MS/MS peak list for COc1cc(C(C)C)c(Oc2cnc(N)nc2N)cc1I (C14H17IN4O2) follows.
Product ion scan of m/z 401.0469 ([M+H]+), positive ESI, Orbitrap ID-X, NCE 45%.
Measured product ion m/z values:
{"Mz": [97.0508, 110.0587, 111.0665, 125.0458, 149.0598, 164.0833, 231.0879, 232.0959, 244.1321, 259.1191, 273.1349, 401.0469], "h": [24, 100, 35, 40, 9, 15, 9, 7, 12, 6, 29, 14]}
